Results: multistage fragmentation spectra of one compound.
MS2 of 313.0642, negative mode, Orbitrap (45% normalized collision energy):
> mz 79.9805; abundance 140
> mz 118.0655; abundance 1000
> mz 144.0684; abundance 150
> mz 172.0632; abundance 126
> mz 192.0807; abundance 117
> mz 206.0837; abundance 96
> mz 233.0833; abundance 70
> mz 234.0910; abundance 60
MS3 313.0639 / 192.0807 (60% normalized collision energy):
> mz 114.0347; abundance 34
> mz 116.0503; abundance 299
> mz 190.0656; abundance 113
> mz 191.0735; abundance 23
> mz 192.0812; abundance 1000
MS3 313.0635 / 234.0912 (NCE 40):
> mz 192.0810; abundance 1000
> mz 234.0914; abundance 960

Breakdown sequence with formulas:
C16H13N2O3S-, minus C2H3NO3S gives C14H10N-
C16H13N2O3S-, minus HNO2S gives C16H12NO-
adduct: [M-H]-
formula: C16H14N2O3S
smiles: c1cc(-c2c(-c3ccccc3)noc2C)ccc1S(N)(=O)=O
name: Valdecoxib
